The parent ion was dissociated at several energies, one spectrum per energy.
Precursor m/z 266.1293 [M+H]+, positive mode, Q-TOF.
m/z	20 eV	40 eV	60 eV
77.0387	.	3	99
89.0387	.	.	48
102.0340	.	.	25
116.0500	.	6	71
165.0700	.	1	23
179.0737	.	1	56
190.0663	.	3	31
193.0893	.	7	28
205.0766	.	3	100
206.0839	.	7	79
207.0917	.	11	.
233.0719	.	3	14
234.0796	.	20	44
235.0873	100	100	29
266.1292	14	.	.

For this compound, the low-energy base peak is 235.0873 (C15H11N2O+) and the high-energy base peak is 205.0766 (C14H9N2+).
FORMULA	C16H15N3O
SMILES	CNC(=O)c1ccccc1NCc1ccccc1C#N
